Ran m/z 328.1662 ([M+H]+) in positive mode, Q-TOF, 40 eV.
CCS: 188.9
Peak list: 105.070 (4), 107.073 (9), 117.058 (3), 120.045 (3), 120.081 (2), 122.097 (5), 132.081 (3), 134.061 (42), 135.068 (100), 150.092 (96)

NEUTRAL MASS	327.1583
PRECURSOR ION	C18H22N3O3+
FRAGMENTS	150.092 C9H12NO+; 135.068 C8H9NO+; 134.061 C8H8NO+; 122.097 C8H12N+; 107.073 C7H9N+
FORMULA	C18H21N3O3
RDBE	10
GROUPS	amide; methoxy; aniline nitrogen; benzene ring
SMILES	COc1ccc(C)cc1NCCC(=O)Nc1ccc(C(N)=O)cc1
